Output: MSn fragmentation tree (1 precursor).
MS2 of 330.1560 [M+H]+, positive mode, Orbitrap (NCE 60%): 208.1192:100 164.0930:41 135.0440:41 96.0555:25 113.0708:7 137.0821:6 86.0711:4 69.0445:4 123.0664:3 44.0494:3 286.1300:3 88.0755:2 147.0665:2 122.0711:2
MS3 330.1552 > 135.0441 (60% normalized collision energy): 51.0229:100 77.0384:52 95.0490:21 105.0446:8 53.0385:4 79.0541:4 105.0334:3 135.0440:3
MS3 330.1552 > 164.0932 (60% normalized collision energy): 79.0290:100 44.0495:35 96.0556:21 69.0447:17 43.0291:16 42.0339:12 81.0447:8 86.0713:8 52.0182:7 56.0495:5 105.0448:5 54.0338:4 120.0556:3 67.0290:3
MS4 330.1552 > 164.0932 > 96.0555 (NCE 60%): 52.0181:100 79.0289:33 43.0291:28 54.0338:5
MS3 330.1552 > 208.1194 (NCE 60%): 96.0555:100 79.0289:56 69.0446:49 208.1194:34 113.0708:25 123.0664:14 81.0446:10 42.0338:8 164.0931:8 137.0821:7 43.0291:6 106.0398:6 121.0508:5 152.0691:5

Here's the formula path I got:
C16H20N5O3+ -(C8H13N5O)-> C8H7O2+
C16H20N5O3+ -(C9H10O3)-> C7H10N5+
C16H20N5O3+ -(C7H6O2)-> C9H14N5O+
1. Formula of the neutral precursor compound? C16H19N5O3
2. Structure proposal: Nc1nc(N2CCOCC2)nc(N)c1Cc1ccc2c(c1)OCO2
